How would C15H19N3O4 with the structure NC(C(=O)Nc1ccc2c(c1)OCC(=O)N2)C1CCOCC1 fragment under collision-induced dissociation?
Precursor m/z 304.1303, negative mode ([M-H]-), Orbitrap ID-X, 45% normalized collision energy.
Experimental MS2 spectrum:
mz[121.0402] = 1.00 C6H5N2O-
mz[148.0272] = 0.84 C7H4N2O2-
mz[149.0349] = 0.13 C7H5N2O2-
mz[163.0506] = 0.40 C8H7N2O2-
mz[175.0142] = 0.17 C8H3N2O3-
mz[262.1189] = 0.40 C13H16N3O3-
mz[276.1346] = 0.18 C14H18N3O3-
mz[304.1297] = 0.29 C15H18N3O4-
